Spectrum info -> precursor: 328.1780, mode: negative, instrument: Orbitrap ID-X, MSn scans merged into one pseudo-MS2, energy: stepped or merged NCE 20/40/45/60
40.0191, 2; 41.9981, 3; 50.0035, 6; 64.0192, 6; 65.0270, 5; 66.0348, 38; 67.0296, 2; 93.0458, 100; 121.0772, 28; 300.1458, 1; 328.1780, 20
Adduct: [M-H]-
Candidate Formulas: C17H23N5O2 (+0.3 ppm), C13H28FNO7 (+0.9 ppm), C12H26F3N5S (-2.5 ppm); 13 CHNOPSFCl formulas within 5 ppm
Formula: C17H23N5O2
Precursor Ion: C17H22N5O2-
Fragments: 121.0772 C7H9N2-, 93.0458 C5H5N2-, 66.0348 C4H4N-, 64.0192 C4H2N-, 50.0035 C3N-
Rdbe: 9
Smiles: C(=O)(NC1CC(Cn2cccn2)CC1O)c1[nH]ncc1C1CCC1
